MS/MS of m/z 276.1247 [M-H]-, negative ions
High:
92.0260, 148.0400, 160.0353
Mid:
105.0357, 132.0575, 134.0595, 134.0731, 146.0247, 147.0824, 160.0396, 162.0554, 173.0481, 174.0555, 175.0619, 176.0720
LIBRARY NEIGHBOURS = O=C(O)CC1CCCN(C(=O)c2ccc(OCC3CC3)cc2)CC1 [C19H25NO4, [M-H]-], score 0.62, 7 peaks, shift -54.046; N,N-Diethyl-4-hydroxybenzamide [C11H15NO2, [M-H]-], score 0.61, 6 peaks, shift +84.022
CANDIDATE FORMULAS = C15H19NO4 (+2.1 ppm), C12H20FNO5 (-2.1 ppm), C16H15N5 (-2.8 ppm), C6H18F3N7S (+8.4 ppm); 15 CHNOPSFCl formulas within 10 ppm
FORMULA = C15H19NO4
FRAGMENTS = 176.0720 C10H10NO2-, 160.0396 C9H6NO2-, 148.0400 C8H6NO2-, 134.0595 C8H8NO-, 92.0260 C6H4O-
SMILES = CC(C(=O)O)N(C)C(=O)c1ccc(OCC2CC2)cc1
INSTRUMENT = Bruker timsTOF Pro 2
COLLISION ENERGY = 40 eV
CCS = 177.5
